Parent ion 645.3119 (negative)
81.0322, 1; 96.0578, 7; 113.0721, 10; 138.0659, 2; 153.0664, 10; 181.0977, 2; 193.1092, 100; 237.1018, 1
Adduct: [2M-H]-
Formula: C14H21N5O4
Groups: carboxylic acid; amide; urea; pyrrolidine; pyrazole
Smiles: CC(C)NC(=O)N1CCCC1C(=O)Nc1ccn(CC(=O)O)n1
Instrument: Bruker timsTOF Pro 2
Collision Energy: 60 eV
Ccs: 241.7
